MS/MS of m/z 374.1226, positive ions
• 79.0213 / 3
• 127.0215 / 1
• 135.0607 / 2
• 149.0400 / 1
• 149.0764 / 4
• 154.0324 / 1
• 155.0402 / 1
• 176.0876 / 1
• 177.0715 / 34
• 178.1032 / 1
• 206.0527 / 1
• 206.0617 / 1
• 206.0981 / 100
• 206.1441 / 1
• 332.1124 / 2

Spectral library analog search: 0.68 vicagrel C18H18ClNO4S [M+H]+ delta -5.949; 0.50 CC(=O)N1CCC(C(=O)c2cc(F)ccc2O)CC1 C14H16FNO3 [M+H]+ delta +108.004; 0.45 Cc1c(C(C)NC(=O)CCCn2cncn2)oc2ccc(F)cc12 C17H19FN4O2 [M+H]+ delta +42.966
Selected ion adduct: [M+H]+
Chemical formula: C20H20FNO3S
Count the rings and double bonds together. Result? 11
Structure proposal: CC(=O)Oc1cc2c(s1)CCN(C(C(=O)C1CC1)c1ccccc1F)C2
Putative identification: Prasugrel
Which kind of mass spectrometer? Orbitrap ID-X
Energy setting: 30% (normalized)
